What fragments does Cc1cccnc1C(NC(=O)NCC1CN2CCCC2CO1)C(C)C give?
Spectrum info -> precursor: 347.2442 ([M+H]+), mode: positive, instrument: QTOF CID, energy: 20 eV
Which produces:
{"ms2": [[347.244, 28.7], [191.119, 73.1], [183.113, 82.1], [165.139, 100.0], [157.134, 23.2], [148.112, 13.2]]}
